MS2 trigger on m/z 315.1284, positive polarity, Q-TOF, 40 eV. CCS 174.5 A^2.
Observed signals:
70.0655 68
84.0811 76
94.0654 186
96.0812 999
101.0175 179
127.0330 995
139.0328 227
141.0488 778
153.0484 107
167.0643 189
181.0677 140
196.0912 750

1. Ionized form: [M+H]+
2. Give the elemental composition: C16H18N4OS
3. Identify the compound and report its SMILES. CC1CN(Cc2nc3ccccc3o2)CCN1c1nccs1
